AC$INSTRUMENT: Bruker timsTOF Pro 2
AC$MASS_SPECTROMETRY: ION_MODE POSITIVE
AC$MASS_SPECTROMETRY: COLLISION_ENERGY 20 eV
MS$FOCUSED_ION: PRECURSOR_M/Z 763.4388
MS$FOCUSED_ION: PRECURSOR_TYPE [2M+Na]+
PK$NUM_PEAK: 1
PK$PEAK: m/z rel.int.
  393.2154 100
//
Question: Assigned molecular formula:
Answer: C22H30N2O3
Question: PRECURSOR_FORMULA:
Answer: C44H60N4NaO6+
Question: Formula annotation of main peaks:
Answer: 393.2154 C22H30N2NaO3+
